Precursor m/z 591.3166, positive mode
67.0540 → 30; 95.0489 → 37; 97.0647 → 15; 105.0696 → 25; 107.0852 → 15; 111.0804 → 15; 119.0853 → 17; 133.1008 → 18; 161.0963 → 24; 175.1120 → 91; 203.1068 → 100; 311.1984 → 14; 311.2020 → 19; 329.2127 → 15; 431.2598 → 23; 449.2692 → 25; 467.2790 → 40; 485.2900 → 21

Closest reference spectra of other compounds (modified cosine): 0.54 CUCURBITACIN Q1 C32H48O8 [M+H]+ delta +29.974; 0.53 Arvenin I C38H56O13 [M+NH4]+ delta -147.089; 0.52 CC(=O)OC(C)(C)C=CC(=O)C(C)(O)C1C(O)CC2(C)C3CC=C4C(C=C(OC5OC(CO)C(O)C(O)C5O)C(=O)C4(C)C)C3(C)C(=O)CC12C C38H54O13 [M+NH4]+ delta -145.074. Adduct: [M+H]+. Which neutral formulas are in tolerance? C32H46O10 (+0.4 ppm), C32H45F2N2O4P (+1.4 ppm), C33H47FO6S (+2.7 ppm), C28H54Cl2FO5P (+3.9 ppm); 187 CHNOPSFCl formulas within 5 ppm. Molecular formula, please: C32H46O10. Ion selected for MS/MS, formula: C32H47O10+. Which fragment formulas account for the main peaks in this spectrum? 467.2790 C29H39O5+, 449.2692 C29H37O4+, 203.1068 C13H15O2+, 175.1120 C12H15O+, 161.0963 C11H13O+, 105.0696 C8H9+, 95.0489 C6H7O+, 67.0540 C5H7+. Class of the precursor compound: Lipids and lipid-like molecules > Prenol lipids > Triterpenoids. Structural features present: carboxylic acid; ester; ketone; alcohol. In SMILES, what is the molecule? CC(=O)OC(C)(C)C=CC(=O)C(C)(O)C1C(O)CC2(C)C3CC=C(C(C)(C)C(=O)O)C(CC(=O)O)C3(C)C(=O)CC12C. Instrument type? Orbitrap ID-X. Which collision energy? stepped or merged NCE 20/30/60.
